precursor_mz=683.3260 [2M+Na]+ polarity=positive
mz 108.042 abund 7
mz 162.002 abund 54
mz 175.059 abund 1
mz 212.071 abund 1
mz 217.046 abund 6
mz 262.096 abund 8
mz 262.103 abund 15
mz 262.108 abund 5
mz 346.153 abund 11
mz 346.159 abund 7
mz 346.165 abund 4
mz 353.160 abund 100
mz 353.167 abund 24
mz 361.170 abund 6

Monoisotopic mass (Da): 330.1692. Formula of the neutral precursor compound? C17H22N4O3. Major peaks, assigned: 108.042 C4H7NNaO+. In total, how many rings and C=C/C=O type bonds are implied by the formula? 9. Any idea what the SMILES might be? Cn1ccc(C(=O)NCC2CC(c3nc(C4CC4)no3)CC2O)c1. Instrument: Bruker timsTOF Pro 2. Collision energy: 60 eV. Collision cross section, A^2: 262.6.
